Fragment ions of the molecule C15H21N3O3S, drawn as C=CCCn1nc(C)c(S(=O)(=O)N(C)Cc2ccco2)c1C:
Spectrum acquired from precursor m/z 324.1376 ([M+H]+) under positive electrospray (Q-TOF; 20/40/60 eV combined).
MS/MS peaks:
81.034 [0.145], 95.061 [0.027], 96.069 [0.028], 109.076 [0.072], 110.060 [0.096], 135.092 [0.123], 149.108 [0.043], 150.115 [0.247], 159.023 [0.192], 165.103 [0.023],
171.023 [0.023], 202.065 [0.063], 213.070 [0.202], 242.096 [0.059], 244.112 [0.138], 324.139 [1.000]
